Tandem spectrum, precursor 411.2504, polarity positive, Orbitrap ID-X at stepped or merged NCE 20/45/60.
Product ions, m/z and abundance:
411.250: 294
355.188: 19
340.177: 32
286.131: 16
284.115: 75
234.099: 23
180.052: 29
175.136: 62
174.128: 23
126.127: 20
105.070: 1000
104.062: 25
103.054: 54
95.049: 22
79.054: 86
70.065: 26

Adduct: [M+H]+. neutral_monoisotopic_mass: 410.2430. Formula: C22H30N6O2. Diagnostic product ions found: 70.065 = pyrrolinium (proline/pyrrolidine immonium). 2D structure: CCCCOc1nc(N)c2c(n1)N(Cc1cccc(CN3CCCC3)c1)CC(=O)N2. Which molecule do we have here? Vesatolimod.
